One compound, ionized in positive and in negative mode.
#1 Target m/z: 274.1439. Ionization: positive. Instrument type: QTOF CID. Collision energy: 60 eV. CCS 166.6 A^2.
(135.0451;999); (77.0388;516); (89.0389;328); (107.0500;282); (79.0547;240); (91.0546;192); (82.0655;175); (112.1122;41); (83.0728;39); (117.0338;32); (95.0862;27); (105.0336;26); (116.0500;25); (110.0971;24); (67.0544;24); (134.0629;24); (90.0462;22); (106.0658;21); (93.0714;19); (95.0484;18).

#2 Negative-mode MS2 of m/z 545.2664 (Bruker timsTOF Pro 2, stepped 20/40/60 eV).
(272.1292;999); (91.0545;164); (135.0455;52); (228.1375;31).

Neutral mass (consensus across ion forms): 273.1366 from 274.1439 as [M+H]+; 273.1368 from 545.2664 as [2M-H]-
- What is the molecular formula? C16H19NO3
- Assign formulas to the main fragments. from the [2M-H]- precursor, 272.1292 C16H18NO3-, 228.1375 C15H18NO-, 135.0455 C8H7O2-, 91.0545 C7H7-
- Inferred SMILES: O=C(Cc1cccc(C(=O)O)c1)NCC1(C2CC2)CC1
- Compound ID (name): 3-{[({[1,1'-bi(cyclopropane)]-1-yl}methyl)carbamoyl]methyl}benzoic acid
